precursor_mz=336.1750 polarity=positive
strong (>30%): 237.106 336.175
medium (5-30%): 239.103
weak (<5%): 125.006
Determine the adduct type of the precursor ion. [M+H]+
Give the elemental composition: C17H25N3O2S
What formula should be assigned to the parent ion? C17H26N3O2S+
Note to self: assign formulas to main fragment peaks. 237.106 C12H17N2OS+; 125.006 C6H5OS+
Predicted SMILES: Cc1cscc1C(=O)N1CCN(C(C)C(=O)N2CCCC2)CC1
MS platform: Bruker timsTOF Pro 2
Energy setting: 20 eV
Collision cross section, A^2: 185.5
